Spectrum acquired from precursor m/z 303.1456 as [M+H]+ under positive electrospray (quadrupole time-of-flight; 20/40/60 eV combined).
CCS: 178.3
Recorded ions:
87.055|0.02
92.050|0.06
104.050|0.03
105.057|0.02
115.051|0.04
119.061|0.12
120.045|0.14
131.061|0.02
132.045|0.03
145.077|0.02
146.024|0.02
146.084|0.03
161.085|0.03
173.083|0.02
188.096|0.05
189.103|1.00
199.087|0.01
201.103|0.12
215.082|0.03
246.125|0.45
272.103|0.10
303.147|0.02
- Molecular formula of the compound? C15H18N4O3
- Predicted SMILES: CNC(=O)NCC(=O)Nc1ccc(-c2nc(C)c(C)o2)cc1
- Best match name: N-[4-(4,5-dimethyl-1,3-oxazol-2-yl)phenyl]-2-[(methylcarbamoyl)amino]acetamide
